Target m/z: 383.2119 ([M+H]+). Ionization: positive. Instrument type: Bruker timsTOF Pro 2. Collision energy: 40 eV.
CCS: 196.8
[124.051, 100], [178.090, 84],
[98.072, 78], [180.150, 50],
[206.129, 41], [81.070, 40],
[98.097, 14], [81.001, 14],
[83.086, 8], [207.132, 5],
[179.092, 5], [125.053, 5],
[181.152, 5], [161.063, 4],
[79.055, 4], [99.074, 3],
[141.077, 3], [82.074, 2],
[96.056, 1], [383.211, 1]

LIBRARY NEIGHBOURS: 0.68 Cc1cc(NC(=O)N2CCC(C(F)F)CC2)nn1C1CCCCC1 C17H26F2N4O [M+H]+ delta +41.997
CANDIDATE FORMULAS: C18H30N4O3S (+2.0 ppm), C20H31ClN2O3 (+6.0 ppm), C18H33ClF2N2S (+6.6 ppm); 53 CHNOPSFCl formulas within 10 ppm
FORMULA: C18H30N4O3S
SMILES: Cc1cc(NC(=O)NC2CCCCC2S(C)(=O)=O)nn1C1CCCCC1
